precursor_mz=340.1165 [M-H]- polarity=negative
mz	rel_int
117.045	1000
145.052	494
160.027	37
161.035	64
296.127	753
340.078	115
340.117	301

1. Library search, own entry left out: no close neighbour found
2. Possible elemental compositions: C15H15N7O3 (+0.4 ppm), C11H19F3N5O2P (+2.7 ppm), C14H20ClN5O3 (-5.0 ppm); 34 CHNOPSFCl formulas within 5 ppm
3. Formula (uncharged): C15H15N7O3
4. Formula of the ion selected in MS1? C15H14N7O3-
5. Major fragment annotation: 296.127 C14H14N7O-, 145.052 C7H5N4-
6. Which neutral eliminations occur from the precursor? CO2 (carbon dioxide) to 296.127
7. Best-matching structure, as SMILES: c1(-c2ccc(C(=O)O)cn2)cn(CCNC(=O)c2cnn(C)c2)nn1
8. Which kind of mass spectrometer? Orbitrap ID-X
9. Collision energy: NCE 20
